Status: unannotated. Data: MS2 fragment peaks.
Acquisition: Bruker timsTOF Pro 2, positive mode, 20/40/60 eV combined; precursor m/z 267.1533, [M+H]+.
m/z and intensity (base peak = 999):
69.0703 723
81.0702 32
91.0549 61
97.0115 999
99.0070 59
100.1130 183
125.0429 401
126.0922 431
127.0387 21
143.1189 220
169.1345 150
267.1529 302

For [M+H]+ the neutral molecule weighs 267.1533 - 1.0073 = 266.1460.
How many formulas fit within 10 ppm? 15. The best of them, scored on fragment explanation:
C11H23FN2O2S -1.5 ppm, 53%
C14H22N2OS +2.8 ppm, 98%
C10H22N2O6 -6.6 ppm, 34%
C11H20F2N2O3 +6.9 ppm, 53%
C7H19FN8S +8.6 ppm, 71%
m/z 126.0922 -> C7H12NO+ (from C14H22N2OS); no match within C7H19FN8S.
Best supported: C14H22N2OS, mass error +2.8 ppm, RDBE 5.
Annotated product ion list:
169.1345 C9H17N2O+, loss of C5H6S
143.1189 C7H15N2O+, loss of C7H8S
126.0922 C7H12NO+, loss of C7H11NS
125.0429 C7H9S+, loss of C7H14N2O
100.1130 C6H14N+, loss of C8H9NOS
97.0115 C5H5S+, loss of C9H18N2O
69.0703 C5H9+, loss of C9H14N2OS
Here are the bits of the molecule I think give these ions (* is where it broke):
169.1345 *C(C)NC(=O)N(C)CC1CCC1
143.1189 *NC(=O)N(C)CC1CCC1
126.0922 *C(=O)N(C)CC1CCC1
125.0429 *C(C)Cc1ccsc1
Formula C14H22N2OS - structure CC(Cc1ccsc1)NC(=O)N(C)CC1CCC1.
